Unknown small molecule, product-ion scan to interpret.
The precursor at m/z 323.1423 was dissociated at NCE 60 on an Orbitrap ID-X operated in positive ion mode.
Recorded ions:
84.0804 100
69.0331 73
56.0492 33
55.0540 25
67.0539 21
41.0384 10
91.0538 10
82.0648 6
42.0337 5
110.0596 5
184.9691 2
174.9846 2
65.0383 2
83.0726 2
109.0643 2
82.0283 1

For [M+H]+ the neutral molecule weighs 323.1423 - 1.0073 = 322.1350.
Of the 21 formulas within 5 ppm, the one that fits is C16H22N2O3S (-0.3 ppm, RDBE 7).
Assigned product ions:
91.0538 C7H7+, loss of C9H16N2O3S
84.0804 C5H10N+, loss of C11H13NO3S; tetrahydropyridinium (piperidine type)
69.0331 C4H5O+, loss of C12H18N2O2S
67.0539 C5H7+, loss of C11H16N2O3S
56.0492 C3H6N+, loss of C13H17NO3S
55.0540 C4H7+, loss of C12H16N2O3S
41.0384 C3H5+, loss of C13H18N2O3S
Substructure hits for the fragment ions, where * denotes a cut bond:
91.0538 *c1ccccc1C
84.0804 *C1CCN(*)CC1
69.0331 *C(=O)C1CC1
The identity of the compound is Cc1ccccc1S(=O)(=O)NC1CCN(C(=O)C2CC2)CC1, formula C16H22N2O3S.
